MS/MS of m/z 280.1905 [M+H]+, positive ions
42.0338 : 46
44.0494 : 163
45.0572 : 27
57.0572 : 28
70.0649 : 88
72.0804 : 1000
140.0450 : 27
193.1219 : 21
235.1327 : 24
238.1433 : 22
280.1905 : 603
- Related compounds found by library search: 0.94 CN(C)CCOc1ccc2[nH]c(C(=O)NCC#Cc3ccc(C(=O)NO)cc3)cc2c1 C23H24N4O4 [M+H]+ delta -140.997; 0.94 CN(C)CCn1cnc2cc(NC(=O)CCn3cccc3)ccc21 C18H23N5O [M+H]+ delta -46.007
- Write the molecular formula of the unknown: C16H25NO3
- Give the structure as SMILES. C(CN(C)C)Oc1cc(C)c(OC(C)=O)cc1C(C)C
- Common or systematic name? Moxisylyte
- Which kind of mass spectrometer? Orbitrap ID-X
- Which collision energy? merged NCE 20/30/60
